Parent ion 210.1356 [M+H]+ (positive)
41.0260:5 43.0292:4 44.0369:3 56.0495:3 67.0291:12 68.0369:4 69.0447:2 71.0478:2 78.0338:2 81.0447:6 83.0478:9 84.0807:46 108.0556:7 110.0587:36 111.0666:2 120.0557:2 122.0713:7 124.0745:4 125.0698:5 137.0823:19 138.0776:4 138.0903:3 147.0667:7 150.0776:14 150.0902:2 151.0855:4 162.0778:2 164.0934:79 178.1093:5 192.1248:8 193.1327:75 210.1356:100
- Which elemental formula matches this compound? C9H15N5O
- Top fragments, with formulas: 193.1327 C9H15N5+; 192.1248 C9H14N5+; 164.0934 C7H10N5+; 150.0776 C6H8N5+; 137.0823 C6H9N4+; 110.0587 C4H6N4+; 84.0807 C5H10N+; 83.0478 C3H5N3+
- Indicative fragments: 84.0807 = tetrahydropyridinium (piperidine type)
- What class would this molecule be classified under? Organonitrogen compounds / Amines
- Please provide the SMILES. C1CCCCN1c1cc(N)n(O)c(=N)n1
- What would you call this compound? minoxidil
- Which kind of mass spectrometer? Orbitrap ID-X, MSn scans merged into one pseudo-MS2
- Energy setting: merged NCE 20/30/40/45/60
